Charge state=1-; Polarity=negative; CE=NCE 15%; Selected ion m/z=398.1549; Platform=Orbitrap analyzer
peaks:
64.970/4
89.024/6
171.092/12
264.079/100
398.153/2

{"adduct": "[M-H]-", "formula": "C21H25N3O3S", "rdbe": "11", "smiles": "COc1ccc(CCS(=O)(=O)NCCc2ccc(-c3ccnn3C)cc2)cc1"}
